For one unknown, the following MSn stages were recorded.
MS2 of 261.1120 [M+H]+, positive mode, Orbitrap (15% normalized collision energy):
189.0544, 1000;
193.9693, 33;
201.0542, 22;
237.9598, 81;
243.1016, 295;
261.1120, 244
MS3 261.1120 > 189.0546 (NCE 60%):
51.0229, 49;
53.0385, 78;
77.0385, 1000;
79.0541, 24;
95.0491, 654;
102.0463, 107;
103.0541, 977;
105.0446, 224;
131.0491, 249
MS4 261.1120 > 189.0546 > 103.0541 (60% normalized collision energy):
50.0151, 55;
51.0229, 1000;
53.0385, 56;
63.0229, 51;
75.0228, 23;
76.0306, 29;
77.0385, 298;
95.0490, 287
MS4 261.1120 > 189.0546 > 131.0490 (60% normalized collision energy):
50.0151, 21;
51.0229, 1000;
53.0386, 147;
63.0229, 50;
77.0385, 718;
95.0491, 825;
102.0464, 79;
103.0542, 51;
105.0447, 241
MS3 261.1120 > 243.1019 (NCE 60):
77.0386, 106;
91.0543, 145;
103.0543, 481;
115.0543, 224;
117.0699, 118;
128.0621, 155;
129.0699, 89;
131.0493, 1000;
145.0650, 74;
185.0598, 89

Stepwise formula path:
C15H17O4+ -(C4H8O)-> C11H9O3+ -(C3H2O3)-> C8H7+
C15H17O4+ -(C4H8O)-> C11H9O3+ -(C2H2O2)-> C9H7O+
C15H17O4+ -(H2O)-> C15H15O3+
Q: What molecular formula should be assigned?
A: C15H16O4
Q: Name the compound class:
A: Phenylpropanoids and polyketides > Coumarins and derivatives
Q: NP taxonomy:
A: Shikimates and Phenylpropanoids > Coumarins > Simple coumarins
Q: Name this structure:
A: Isomeranzin
Q: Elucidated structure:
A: COc1ccc2ccc(=O)oc2c1CC(=O)C(C)C
Q: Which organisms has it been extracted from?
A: Murraya paniculata, Triphasia trifolia and others
